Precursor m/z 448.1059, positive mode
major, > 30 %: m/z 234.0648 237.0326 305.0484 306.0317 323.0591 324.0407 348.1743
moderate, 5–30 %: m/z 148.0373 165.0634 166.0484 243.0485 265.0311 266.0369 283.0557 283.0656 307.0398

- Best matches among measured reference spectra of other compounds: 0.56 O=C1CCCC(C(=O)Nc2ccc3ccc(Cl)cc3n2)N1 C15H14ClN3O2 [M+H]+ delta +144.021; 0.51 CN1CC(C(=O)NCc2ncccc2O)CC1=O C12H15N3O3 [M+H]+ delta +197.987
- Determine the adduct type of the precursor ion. [M+Na]+
- Formula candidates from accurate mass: C20H19N5O4S (+2.1 ppm), C14H27ClF2NO7P (-3.5 ppm), C16H23F3N3O3PS (+4.0 ppm), C13H22ClFN7O4P (+5.5 ppm); 218 CHNOPSFCl formulas within 10 ppm
- Chemical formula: C20H19N5O4S
- Assign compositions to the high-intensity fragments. 323.0591 C16H11N4O2S+, 306.0317 C14H9N3NaO2S+, 148.0373 C6H7NNaO2+
- Putative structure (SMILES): O=C(CSc1nnc(-c2ccco2)n1-c1ccccc1)NC(=O)CN1CCCC1=O
- MS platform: Bruker timsTOF Pro 2
- Collision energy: 40 eV
- CCS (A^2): 200.3
